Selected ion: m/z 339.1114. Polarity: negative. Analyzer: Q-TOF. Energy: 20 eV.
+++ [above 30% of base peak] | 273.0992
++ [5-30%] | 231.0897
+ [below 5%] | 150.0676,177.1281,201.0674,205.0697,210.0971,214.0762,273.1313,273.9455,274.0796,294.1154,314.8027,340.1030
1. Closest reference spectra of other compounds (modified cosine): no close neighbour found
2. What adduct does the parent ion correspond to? [M+HCOO]-
3. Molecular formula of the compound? C13H15FN4O3
4. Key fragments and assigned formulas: 273.0992 C13H13N4O3-
5. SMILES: Cc1nnc(N2CC(F)CC2CNC(=O)c2ccoc2)o1
